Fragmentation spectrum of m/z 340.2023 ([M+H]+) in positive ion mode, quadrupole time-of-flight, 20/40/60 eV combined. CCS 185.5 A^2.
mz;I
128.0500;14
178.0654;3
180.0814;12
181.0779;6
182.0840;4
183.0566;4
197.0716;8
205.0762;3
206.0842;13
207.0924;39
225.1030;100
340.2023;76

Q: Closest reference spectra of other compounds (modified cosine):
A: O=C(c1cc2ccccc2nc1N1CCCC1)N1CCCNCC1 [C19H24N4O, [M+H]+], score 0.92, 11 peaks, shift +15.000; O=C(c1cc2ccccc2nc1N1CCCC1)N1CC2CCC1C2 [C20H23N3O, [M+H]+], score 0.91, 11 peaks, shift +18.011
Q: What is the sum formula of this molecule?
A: C20H25N3O2
Q: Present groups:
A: amide; methoxy; benzene ring; pyridine; piperidine; pyrrolidine
Q: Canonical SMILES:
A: COC1CCN(C(=O)c2cc3ccccc3nc2N2CCCC2)CC1
Q: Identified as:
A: 3-(4-methoxypiperidine-1-carbonyl)-2-(pyrrolidin-1-yl)quinoline
